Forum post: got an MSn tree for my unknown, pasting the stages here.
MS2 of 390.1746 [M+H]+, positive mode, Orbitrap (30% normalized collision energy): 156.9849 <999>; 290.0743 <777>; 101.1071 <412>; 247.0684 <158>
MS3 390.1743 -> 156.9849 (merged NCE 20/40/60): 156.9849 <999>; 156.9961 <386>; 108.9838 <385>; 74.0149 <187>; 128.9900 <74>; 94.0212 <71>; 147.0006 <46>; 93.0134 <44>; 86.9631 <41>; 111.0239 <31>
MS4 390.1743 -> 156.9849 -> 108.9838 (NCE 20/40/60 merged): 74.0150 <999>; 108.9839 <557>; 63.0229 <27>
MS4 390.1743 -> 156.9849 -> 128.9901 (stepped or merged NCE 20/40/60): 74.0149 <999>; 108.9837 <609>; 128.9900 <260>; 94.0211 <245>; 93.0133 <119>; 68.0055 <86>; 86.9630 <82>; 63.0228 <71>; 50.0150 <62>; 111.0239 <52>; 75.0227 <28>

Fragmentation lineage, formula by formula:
C21H26ClFN3O+ -(C14H23N3)-> C7H3ClFO+ -(CHFO)-> C6H2Cl+
C21H26ClFN3O+ -(C14H23N3)-> C7H3ClFO+ -(CO)-> C6H3ClF+
{"formula": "C21H25ClFN3O", "smiles": "Fc1cccc(Cl)c1C(=O)NCC(c1ccc(C)cc1)N1CCN(C)CC1"}
